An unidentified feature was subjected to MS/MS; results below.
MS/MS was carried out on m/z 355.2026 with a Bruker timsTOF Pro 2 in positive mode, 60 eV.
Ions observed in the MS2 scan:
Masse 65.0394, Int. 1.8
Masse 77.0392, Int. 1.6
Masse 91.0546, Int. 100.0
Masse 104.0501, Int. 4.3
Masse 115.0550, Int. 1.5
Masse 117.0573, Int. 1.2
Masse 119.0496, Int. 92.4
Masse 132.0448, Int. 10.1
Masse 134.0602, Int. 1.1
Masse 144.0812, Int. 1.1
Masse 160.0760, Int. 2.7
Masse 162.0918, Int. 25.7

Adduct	[M+H]+
Formula	C21H26N2O3
Name	({2-[2-(3-methoxyphenyl)morpholine-4-carbonyl]phenyl}methyl)dimethylamine
Smiles	COc1cccc(C2CN(C(=O)c3ccccc3CN(C)C)CCO2)c1
